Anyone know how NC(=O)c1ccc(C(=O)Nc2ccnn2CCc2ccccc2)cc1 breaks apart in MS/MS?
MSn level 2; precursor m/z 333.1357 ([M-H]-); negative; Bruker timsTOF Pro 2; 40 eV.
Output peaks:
high (above 30% of base peak): 108.020 [C4H2N3O-], 229.074 [C11H9N4O2-]
mid (5-30%): 120.046 [C7H6NO-], 186.067 [C10H8N3O-]
CCS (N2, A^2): 184.8
